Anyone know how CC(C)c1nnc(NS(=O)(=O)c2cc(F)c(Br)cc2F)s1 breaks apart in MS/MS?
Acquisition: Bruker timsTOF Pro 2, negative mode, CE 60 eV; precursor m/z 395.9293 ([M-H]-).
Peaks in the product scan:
 mass/charge       Height   assignment
======================================
     78.9186           84          Br-
    103.9690           11
    104.9776           10
    151.0145           11
    152.0179           14
    190.9281           11
    190.9325           19
    210.9341            8
    215.9809            6
    230.9397           48
    243.9102           10
    244.9165            7
    249.8993            4
    294.8991          100
Collision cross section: 232.7
